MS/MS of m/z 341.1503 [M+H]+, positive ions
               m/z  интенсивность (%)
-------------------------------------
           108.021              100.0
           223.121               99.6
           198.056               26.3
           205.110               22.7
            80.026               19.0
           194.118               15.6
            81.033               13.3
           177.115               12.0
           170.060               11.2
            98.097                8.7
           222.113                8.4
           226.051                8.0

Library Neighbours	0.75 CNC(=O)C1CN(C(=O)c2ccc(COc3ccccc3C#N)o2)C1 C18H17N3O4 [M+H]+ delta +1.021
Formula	C19H20N2O4
Fragments	205.110 C12H15NO2+, 198.056 C12H8NO2+, 194.118 C11H16NO2+, 177.115 C11H15NO+, 170.060 C11H8NO+, 108.021 C6H4O2+, 81.033 C5H5O+, 80.026 C5H4O+
Smiles	CC1(C)CN(C(=O)c2ccc(COc3ccccc3C#N)o2)CC1O
Instrument	Bruker timsTOF Pro 2
Collision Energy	40 eV
Ccs	179.8
